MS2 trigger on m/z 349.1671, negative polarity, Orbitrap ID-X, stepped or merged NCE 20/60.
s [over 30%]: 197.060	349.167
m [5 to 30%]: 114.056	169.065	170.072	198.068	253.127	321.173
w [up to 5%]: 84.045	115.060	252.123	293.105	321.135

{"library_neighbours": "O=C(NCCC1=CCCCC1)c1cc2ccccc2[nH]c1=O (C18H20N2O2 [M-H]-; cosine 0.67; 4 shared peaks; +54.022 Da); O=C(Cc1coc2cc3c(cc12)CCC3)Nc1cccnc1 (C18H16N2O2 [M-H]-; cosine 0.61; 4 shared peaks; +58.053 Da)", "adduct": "[M-H]-", "formula": "C20H22N4O2", "precursor_ion": "C20H21N4O2-", "fragments": "321.173 C19H21N4O-; 198.068 C11H8N3O-; 170.072 C10H8N3-", "rdbe": "12", "smiles": "O=C(CC1CC2CCC(C1)N2)Nc1ccc2nc(-c3ccco3)[nH]c2c1"}
